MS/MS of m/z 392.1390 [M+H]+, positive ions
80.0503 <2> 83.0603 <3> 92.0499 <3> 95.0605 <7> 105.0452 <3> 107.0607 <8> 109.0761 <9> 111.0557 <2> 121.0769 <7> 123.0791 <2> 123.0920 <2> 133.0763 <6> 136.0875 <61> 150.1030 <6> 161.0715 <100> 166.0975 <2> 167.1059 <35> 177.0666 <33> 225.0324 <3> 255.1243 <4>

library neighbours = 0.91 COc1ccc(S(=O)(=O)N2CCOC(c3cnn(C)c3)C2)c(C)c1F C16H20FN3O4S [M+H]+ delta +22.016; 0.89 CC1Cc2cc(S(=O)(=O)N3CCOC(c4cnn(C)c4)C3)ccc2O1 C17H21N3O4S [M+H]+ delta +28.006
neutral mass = 391.1314
formula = C17H21N5O4S
fragments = 161.0715 C9H9N2O+, 150.1030 C8H12N3+, 136.0875 C7H10N3+, 133.0763 C8H9N2+, 121.0769 C7H9N2+, 109.0761 C6H9N2+, 107.0607 C6H7N2+, 95.0605 C5H7N2+
groups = sulfonamide, benzene ring, morpholine, imidazole, pyrazole
smiles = c1(S(=O)(=O)N2CCOC(c3cnn(C)c3)C2)ccc2c(c1)n(C)c(=O)n2C
instrument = Bruker timsTOF Pro 2
collision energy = 40 eV
ccs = 198.0
